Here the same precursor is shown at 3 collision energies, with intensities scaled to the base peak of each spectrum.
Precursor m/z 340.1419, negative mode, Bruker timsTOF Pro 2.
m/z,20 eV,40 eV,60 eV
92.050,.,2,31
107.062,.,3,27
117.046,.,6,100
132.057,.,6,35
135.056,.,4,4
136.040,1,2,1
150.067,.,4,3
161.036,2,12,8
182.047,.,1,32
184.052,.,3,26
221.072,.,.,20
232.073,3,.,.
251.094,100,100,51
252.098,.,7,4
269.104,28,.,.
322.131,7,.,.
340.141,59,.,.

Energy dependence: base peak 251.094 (C14H11N4O-) at low CE -> 117.046 (C7H5N2-) at high CE.
1. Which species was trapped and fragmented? [M-H]-
2. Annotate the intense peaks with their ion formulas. 269.104 C14H13N4O2-, 251.094 C14H11N4O-, 184.052 C10H6N3O-, 161.036 C8H5N2O2-, 132.057 C7H6N3-, 117.046 C7H5N2-, 107.062 C6H7N2-, 92.050 C6H6N-
3. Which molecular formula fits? C17H19N5O3
4. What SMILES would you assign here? NC(=O)CCNC(=O)c1ccccc1NC(=O)c1cc(C2CC2)[nH]n1
5. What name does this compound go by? N-{2-[(2-carbamoylethyl)carbamoyl]phenyl}-5-cyclopropyl-1H-pyrazole-3-carboxamide
